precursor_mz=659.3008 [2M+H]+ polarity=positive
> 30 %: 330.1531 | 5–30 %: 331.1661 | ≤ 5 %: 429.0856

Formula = C14H18F3N5O
Instrument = Bruker timsTOF Pro 2
Collision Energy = 20 eV
